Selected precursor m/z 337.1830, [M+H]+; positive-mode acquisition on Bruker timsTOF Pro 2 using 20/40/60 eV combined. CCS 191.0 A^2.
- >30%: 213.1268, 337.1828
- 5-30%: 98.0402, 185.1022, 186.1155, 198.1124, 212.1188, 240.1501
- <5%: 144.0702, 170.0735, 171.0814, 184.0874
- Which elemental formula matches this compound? C20H21FN4
- Structural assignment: CC(Nc1ccc(-c2cn3c(n2)CCCC3)cc1)c1ccncc1F
